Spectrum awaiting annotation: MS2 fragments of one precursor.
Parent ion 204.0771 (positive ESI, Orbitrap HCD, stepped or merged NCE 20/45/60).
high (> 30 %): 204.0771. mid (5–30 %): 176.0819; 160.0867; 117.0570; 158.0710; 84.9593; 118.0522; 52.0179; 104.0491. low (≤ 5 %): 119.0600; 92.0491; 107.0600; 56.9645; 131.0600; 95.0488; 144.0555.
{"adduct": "[M+H]+", "formula": "C10H9N3O2", "smiles": "Cn1cc(-c2cncc(C(=O)O)c2)cn1"}
